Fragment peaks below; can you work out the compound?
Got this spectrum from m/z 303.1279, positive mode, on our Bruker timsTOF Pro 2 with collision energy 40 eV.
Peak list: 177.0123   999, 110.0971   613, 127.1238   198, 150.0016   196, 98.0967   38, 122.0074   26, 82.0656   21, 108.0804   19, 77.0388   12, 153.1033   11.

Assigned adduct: [M+H]+. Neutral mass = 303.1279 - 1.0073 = 302.1206 Da.
Taking C15H18N4OS from the 40 candidates at 10 ppm (+1.6 ppm error, RDBE 9).
Major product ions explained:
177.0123 C8H5N2OS+, loss of C7H14N2
127.1238 C7H15N2+, loss of C8H4N2OS
110.0971 C7H12N+, loss of C8H7N3OS
98.0967 C6H12N+, loss of C9H7N3OS
Everything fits c1cscc1-c1n[nH]cc1C(=O)N1CCC2(CCCN2)C1, a C15H18N4OS molecule.
